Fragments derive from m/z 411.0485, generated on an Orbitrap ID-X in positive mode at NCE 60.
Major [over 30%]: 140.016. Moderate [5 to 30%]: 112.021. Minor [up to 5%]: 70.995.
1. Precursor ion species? [M+H]+
2. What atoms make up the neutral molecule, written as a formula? C16H19BrN4O2S
3. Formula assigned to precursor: C16H20BrN4O2S+
4. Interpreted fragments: 140.016 C6H6NOS+, 112.021 C5H6NS+
5. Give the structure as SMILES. n1c(C)sc(C(=O)N2CCCC(COc3ncc(Br)cn3)C2)c1C
